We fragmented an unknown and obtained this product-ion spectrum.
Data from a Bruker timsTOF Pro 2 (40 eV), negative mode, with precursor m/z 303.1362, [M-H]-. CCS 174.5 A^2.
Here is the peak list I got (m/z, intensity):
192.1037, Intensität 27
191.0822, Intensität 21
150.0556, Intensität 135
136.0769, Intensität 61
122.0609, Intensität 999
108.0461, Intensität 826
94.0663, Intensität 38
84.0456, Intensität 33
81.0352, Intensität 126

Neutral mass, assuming [M-H]-: 303.1362 + 1.0073 = 304.1435 Da.
There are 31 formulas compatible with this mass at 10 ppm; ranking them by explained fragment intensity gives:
C16H20N2O4 +3.8 ppm, 100%
C14H17FN6O -4.3 ppm, 100%
C11H21ClN6O2 +6.7 ppm, 100%
C10H21N6O3P +7.2 ppm, 100%
C11H18F2N6O2 -8.1 ppm, 100%
Candidate C16H20N2O4 preferred (+3.8 ppm, RDBE 8); candidates such as C14H17FN6O achieve the same coverage only with more heteroatom kinds.
Observed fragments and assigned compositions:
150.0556 C8H8NO2-, loss of C8H11NO2
136.0769 C8H10NO-, loss of C8H9NO3
122.0609 C7H8NO-, loss of C9H11NO3
108.0461 C6H6NO-, loss of C10H13NO3
94.0663 C6H8N-, loss of C10H11NO4
84.0456 C4H6NO-, loss of C12H13NO3
81.0352 C5H5O-, loss of C11H14N2O3
Fragmentation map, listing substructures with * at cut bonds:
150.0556 *C(=O)c1oc(C2CC2)nc1C
122.0609 *c1oc(C2CC2)nc1C
108.0461 *c1nc(C2CC2)oc1*
84.0456 *c1nc(C)c(*)o1
In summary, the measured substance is Cc1nc(C2CC2)oc1C(=O)N1CC2CCCC2C1C(=O)O, of composition C16H20N2O4.
